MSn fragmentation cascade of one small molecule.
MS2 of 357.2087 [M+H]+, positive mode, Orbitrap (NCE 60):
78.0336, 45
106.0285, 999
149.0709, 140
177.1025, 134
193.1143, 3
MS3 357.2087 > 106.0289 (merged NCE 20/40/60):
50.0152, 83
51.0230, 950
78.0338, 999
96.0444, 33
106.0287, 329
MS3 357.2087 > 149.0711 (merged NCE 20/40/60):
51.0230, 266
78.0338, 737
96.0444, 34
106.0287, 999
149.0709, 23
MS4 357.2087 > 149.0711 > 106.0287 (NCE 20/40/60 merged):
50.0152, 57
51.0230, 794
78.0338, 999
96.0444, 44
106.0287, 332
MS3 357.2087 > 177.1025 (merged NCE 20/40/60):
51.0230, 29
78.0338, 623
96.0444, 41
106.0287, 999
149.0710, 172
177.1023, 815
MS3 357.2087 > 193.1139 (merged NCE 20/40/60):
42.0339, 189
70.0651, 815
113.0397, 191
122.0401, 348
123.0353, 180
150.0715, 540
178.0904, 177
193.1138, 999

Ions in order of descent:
C20H26FN4O+ -(C14H22FN3)-> C6H4NO+
C20H26FN4O+ -(C12H17FN2)-> C8H9N2O+ -(C2H5N)-> C6H4NO+
C20H26FN4O+ -(C10H13FN2)-> C10H13N2O+
C20H26FN4O+ -(C9H12N2O)-> C11H14FN2+
Question: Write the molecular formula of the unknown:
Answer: C20H25FN4O
Question: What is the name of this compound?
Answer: Niaprazine
Question: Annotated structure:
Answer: CC(CCN1CCN(c2ccc(F)cc2)CC1)NC(=O)c1cccnc1
